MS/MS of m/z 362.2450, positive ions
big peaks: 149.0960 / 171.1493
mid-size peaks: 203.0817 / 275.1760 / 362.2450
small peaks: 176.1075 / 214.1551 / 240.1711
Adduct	[M+H]+
Formula	C20H31N3O3
Fragments	203.0817 C11H11N2O2+, 171.1493 C9H19N2O+, 149.0960 C10H13O+
Smiles	COc1ccc(C)cc1C(C)NC(=O)N1CCN(C2CCOCC2)CC1
Instrument	Orbitrap ID-X
Collision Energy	20% (normalized)
